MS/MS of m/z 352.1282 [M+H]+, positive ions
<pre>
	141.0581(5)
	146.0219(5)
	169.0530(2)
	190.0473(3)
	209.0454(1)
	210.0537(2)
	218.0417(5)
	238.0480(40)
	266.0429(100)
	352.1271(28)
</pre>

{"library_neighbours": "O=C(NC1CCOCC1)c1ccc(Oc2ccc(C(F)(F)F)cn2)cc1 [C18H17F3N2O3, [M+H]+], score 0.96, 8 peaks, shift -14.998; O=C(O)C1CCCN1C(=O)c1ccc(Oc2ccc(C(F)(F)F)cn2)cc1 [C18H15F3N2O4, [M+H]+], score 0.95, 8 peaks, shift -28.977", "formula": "C17H16F3N3O2", "precursor_ion": "C17H17F3N3O2+", "groups": "amide; primary amine; benzene ring; pyridine; pyrrolidine; trifluoromethyl", "smiles": "c1cc(Oc2ccc(C(F)(F)F)cn2)ccc1C(=O)N1CCC(N)C1", "instrument": "Bruker timsTOF Pro 2", "collision_energy": "stepped 20/40/60 eV"}
